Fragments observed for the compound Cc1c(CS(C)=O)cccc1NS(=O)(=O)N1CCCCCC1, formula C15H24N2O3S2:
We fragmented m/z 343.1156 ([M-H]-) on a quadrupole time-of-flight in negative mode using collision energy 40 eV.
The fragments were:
162.0596 (100), 280.1248 (85), 119.0735 (76), 183.0353 (76), 134.0608 (29), 106.0655 (19), 182.0282 (19), 211.0544 (14), 63.9611 (12), 64.9700 (4), 118.0654 (3)
Collision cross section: 191.0
